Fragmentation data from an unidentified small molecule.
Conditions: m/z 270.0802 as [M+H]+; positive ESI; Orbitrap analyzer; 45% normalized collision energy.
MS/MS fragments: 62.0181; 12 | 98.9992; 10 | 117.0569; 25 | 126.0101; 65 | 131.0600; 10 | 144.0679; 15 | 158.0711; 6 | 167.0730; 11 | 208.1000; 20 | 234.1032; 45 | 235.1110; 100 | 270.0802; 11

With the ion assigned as [M+H]+, the free molecule has mass 270.0802 - 1.0073 = 269.0729.
Q: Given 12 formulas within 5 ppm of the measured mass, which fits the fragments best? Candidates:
C11H13FN3O2P -0.1 ppm, 51%
C12H13ClFN3O -0.7 ppm, 93%
C10H9F2N5O2 +1.8 ppm, 45%
C15H12ClN3 +3.5 ppm, 96%
C8H14F2N3O3P -4.3 ppm, 32%
Formula C15H12ClN3 matches the most product ion signal (+3.5 ppm, 11 rings plus double bonds).
Key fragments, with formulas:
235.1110 C15H13N3+, loss of a chlorine radical (Cl)
234.1032 C15H12N3+, loss of hydrogen chloride (ClH)
167.0730 C12H9N+, loss of C3H4ClN2
158.0711 C9H8N3+, loss of C6H5Cl
144.0679 C9H8N2+, loss of C6H5ClN
126.0101 C6H5ClN+, loss of C9H8N2
This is GKI-1 (C15H12ClN3): Clc1ccc(Nc2cccc(-c3cn[nH]c3)c2)cc1
